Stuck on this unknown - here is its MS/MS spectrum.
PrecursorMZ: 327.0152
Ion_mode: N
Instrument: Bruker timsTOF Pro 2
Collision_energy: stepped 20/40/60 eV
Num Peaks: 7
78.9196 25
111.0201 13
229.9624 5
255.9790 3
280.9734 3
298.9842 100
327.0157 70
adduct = [M-H]-
neutral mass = 328.0223
precursor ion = C13H13BrFN2O2-
fragments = 298.9842 C11H9BrFN2O2-, 111.0201 C4H3N2O2-, 78.9196 Br-
neutral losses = C2H4 (ethylene) to 298.9842
diagnostic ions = 78.9196 = bromide
formula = C13H14BrFN2O2
rdbe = 7
groups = amide, benzene ring, aryl fluoride, aryl bromide
smiles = c1(F)cc(Br)c(C)c(C(=O)NC2(C(N)=O)CCC2)c1
